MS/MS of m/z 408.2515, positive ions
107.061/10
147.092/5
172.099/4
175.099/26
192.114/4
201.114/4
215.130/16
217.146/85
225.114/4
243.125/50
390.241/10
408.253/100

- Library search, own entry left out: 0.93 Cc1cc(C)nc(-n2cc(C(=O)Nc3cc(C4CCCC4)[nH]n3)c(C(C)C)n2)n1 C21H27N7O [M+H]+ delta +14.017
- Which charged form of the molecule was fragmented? [M+H]+
- Formulas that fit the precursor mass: C22H29N7O (+2.1 ppm), C14H33N9O3S (+3.7 ppm), C18H34F5NO3 (-4.1 ppm), C11H31F2N9O5 (+6.4 ppm); 45 CHNOPSFCl formulas within 10 ppm
- Predicted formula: C22H29N7O
- Exercise: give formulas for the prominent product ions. 390.241 C22H28N7+; 243.125 C13H15N4O+; 217.146 C12H17N4+; 215.130 C12H15N4+; 175.099 C9H11N4+
- Best-matching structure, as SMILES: Cc1cc(C)nc(-n2cc(C(=O)Nc3cc(C4CCCCC4)[nH]n3)c(C(C)C)n2)n1
- Instrument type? Bruker timsTOF Pro 2
- Energy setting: 20/40/60 eV combined
- CCS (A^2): 219.4
